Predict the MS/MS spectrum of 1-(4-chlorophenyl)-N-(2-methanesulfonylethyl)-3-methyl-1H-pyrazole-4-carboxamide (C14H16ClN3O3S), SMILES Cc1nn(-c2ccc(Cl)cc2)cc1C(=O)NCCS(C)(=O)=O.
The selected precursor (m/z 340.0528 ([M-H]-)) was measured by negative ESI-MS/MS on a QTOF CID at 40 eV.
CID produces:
intense (30-100%): 63.9639 [O2S-] 78.9867 [CH3O2S-] 93.0024 [C2H5O2S-] | moderate (5-30%): 77.9776 [CH2O2S-]
Ion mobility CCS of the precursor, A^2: 183.3
